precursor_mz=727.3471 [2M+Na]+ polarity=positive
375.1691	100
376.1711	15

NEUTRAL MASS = 352.1787
FORMULA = C21H24N2O3
INSTRUMENT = Bruker timsTOF Pro 2
COLLISION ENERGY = 60 eV
CCS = 269.9
